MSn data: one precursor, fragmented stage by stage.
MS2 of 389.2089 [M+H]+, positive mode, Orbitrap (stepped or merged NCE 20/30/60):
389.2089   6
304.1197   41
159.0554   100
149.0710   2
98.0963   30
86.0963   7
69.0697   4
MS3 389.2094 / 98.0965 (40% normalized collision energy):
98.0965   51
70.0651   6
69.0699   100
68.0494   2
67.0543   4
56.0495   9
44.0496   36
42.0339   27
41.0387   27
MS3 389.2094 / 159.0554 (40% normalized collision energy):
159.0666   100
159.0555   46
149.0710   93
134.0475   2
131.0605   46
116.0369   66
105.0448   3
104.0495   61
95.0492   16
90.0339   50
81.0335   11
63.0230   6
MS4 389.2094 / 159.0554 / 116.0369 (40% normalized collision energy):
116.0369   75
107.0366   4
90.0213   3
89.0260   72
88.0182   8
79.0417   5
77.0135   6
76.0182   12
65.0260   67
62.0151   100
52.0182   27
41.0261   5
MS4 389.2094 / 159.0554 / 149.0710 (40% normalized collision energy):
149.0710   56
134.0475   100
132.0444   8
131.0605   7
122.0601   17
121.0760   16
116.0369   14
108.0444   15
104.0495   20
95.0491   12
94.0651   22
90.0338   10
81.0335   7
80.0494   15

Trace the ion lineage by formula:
C22H25N6O+, minus C16H13N5O gives C6H12N+
C22H25N6O+, minus C13H18N4 gives C9H7N2O+, minus C2H3O gives C7H4N2+
Proposed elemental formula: C22H24N6O. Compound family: Organoheterocyclic compounds > Benzimidazoles. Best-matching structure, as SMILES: CC1CCCN1Cc1nc2ccc(NC(=O)c3ccc4c(cnn4C)c3)cc2[nH]1.
